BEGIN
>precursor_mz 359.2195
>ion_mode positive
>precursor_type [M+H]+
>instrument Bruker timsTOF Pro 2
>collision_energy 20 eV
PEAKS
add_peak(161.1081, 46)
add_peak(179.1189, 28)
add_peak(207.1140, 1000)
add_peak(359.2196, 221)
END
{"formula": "C18H26N6O2", "fragments": "207.1140 C11H15N2O2+; 161.1081 C10H13N2+", "smiles": "CCn1cc(C(=O)N2CCCC(n3cncn3)C2)c(C2CCOCC2)n1", "name": "1-[1-ethyl-3-(oxan-4-yl)-1H-pyrazole-4-carbonyl]-3-(1H-1,2,4-triazol-1-yl)piperidine"}
